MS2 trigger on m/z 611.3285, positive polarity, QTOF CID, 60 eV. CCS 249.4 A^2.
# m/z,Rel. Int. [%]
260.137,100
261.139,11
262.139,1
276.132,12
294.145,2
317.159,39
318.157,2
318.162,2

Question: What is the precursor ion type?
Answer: [2M+Na]+
Question: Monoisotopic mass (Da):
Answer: 294.1692
Question: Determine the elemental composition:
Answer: C14H22N4O3
Question: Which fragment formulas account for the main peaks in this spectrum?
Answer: 317.159 C14H22N4NaO3+
Question: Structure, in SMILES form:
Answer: Cc1nonc1CNC(=O)N1CCC(C2CCOCC2)C1
Question: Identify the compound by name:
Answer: N-[(4-methyl-1,2,5-oxadiazol-3-yl)methyl]-3-(oxan-4-yl)pyrrolidine-1-carboxamide
